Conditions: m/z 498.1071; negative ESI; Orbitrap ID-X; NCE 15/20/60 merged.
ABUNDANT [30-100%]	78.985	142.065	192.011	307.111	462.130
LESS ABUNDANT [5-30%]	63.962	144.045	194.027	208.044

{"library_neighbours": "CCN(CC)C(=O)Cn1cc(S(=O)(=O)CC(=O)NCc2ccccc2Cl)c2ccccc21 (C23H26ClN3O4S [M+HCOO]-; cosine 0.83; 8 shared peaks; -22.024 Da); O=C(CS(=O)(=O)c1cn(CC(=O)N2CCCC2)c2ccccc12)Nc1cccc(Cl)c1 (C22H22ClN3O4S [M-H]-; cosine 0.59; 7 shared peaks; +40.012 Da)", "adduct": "[M+Cl]-", "formula": "C22H23F2N3O4S", "smiles": "CCN(CC)C(=O)Cn1cc(S(=O)(=O)CC(=O)Nc2ccc(F)cc2F)c2ccccc21"}
